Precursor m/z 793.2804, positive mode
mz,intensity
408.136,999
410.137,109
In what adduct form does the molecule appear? [2M+Na]+
Elemental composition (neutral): C20H23N3O3S
MS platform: Bruker timsTOF Pro 2
Which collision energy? 20/40/60 eV combined
CCS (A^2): 278.5
